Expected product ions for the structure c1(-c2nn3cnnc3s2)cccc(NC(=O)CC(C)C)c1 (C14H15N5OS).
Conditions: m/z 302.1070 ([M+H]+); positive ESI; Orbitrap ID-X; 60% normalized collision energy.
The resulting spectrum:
57.070[1.00] = C4H9+|218.050[0.71] = C9H8N5S+|134.071[0.35]|176.028[0.33]|92.049[0.31] = C6H6N+|133.063[0.30]|159.066[0.26]|62.018[0.25]|164.028[0.22]|191.038[0.17]|132.055[0.16]|85.064[0.15] = C5H9O+|186.077[0.14]|105.044[0.14]|118.052[0.12]|163.032[0.12]|41.038[0.09] = C3H5+|84.985[0.09]|65.038[0.08] = C5H5+|93.057[0.08] = C6H7N+
